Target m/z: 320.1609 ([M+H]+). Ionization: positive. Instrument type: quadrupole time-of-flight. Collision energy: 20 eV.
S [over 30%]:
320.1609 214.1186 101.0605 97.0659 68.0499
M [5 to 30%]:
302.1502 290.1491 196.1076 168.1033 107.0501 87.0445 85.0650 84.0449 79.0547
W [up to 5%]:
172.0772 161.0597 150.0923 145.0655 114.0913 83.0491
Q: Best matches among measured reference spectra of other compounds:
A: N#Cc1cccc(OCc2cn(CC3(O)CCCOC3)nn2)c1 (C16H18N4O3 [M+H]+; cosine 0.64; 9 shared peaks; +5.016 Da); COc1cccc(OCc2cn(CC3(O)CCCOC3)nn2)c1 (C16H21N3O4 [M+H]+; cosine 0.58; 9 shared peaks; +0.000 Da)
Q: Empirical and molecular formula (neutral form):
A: C16H21N3O4
Q: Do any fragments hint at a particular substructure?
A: 107.0501 = hydroxybenzyl
Q: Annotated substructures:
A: alcohol, benzene ring
Q: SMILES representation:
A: OCc1ccc(OCc2cn(CC3(O)CCCOC3)nn2)cc1
